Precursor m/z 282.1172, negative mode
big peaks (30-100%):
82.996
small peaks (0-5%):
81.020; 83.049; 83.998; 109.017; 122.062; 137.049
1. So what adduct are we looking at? [M-H]-
2. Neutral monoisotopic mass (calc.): 283.1242
3. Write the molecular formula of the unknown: C14H21NO3S
4. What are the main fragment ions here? 82.996 C4H3S-
5. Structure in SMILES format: CC1(C)C(OCC)CC1(O)CNC(=O)c1cccs1
6. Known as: N-[(3-ethoxy-1-hydroxy-2,2-dimethylcyclobutyl)methyl]thiophene-2-carboxamide
7. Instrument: Bruker timsTOF Pro 2
8. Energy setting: 60 eV
9. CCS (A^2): 167.6
